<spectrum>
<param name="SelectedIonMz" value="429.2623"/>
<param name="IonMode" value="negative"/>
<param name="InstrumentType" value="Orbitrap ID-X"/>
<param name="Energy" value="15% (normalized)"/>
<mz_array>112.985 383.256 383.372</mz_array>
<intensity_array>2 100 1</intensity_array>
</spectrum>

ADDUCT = [M+HCOO]-
FORMULA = C21H32N6O
PRECURSOR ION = C22H33N6O3-
SMILES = C1CC(C(=O)NCC(Nc2ncnn3cccc23)C2CC2)CN(CC(C)C)C1
NAME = N-[2-cyclopropyl-2-({pyrrolo[2,1-f][1,2,4]triazin-4-yl}amino)ethyl]-1-(2-methylpropyl)piperidine-3-carboxamide
